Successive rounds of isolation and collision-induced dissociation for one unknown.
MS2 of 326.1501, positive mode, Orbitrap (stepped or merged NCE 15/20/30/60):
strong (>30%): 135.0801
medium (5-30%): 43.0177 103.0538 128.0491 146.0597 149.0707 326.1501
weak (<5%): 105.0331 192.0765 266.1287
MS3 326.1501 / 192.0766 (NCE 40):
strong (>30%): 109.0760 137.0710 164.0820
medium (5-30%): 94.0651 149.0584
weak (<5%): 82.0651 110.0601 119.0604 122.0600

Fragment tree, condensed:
C18H20N3O3+, minus C9H10O gives C9H10N3O2+
Adduct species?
[M+H]+
Empirical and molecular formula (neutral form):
C18H19N3O3
Best-matching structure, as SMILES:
COC(C)(c1ccccc1)c1nc(-c2ccc(C)n(C)c2=O)no1
